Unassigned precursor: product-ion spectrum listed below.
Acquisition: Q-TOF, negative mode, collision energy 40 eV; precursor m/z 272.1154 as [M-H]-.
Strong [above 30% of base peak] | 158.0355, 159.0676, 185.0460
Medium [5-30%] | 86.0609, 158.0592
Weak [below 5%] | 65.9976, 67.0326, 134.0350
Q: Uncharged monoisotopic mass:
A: 273.1226
Q: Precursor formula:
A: C13H14N5O2-
Q: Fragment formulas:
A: 185.0460 C9H5N4O-, 159.0676 C8H7N4-, 158.0355 C8H4N3O-, 86.0609 C4H8NO-
Q: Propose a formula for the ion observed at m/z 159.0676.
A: C8H7N4-
Q: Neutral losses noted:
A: C4H9NO (morpholine) to 185.0460
Q: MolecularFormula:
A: C13H15N5O2
Q: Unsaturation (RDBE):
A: 9
Q: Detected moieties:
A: urea; pyridine; morpholine; pyrazole
Q: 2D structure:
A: O=C(Nc1ccc(-n2cccn2)nc1)N1CCOCC1
Q: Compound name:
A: N-[6-(1H-pyrazol-1-yl)pyridin-3-yl]morpholine-4-carboxamide
